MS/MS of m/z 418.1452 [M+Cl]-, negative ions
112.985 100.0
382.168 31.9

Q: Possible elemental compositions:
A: C20H22FN5O2 (+0.1 ppm), C14H28Cl2FN7 (-2.4 ppm), C9H25ClF3N9O2 (-3.6 ppm), C17H28F3NO3S (+4.2 ppm); 33 CHNOPSFCl formulas within 5 ppm
Q: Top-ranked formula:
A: C20H22FN5O2
Q: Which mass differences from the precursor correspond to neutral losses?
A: ClH (hydrogen chloride) to 382.168
Q: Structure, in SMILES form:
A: CC(=O)Nc1cn[nH]c1C1CCCN(C(=O)Cc2c[nH]c3cc(F)ccc23)C1
Q: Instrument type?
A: Orbitrap ID-X
Q: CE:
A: NCE 15
